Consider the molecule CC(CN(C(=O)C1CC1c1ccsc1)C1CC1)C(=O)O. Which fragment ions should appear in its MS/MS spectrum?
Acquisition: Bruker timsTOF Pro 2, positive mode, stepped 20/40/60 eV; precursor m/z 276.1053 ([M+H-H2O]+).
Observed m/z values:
* (77.0391,9)
* (79.0545,16)
* (89.0395,7)
* (107.0493,11)
* (123.0268,39)
* (126.0918,11)
* (133.0109,27)
* (151.0219,100)
Ion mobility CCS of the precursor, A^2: 162.8
